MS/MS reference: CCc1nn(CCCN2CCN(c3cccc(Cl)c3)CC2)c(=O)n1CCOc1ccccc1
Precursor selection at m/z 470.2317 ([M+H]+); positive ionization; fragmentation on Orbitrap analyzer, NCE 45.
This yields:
274.156, int 100 / 246.124, int 47 C13H16N3O2+ / 190.087, int 34 / 83.060, int 20 C4H7N2+ / 180.114, int 14 C9H14N3O+ / 140.082, int 14 C6H10N3O+ / 154.098, int 11 C7H12N3O+ / 181.121, int 5 / 56.049, int 5 C3H6N+ / 121.065, int 3 C8H9O+
